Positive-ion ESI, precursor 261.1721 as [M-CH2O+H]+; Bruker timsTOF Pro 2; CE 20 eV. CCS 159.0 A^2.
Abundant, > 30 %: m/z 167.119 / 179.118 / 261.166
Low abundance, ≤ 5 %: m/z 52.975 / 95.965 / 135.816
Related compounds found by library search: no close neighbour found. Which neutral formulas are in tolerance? C8H22N10S (+1.5 ppm), C15H22N4O2 (+3.8 ppm), C10H23ClN8 (+6.8 ppm), C12H26N4O2S (-7.8 ppm), C10H20F2N8 (-8.7 ppm); 13 CHNOPSFCl formulas within 10 ppm. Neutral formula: C15H22N4O2. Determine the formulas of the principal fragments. 179.118 C10H15N2O+; 167.119 C9H15N2O+. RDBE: 7. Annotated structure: C1(c2nccn2C)OCCCC1CNCc1cnc(C)o1.
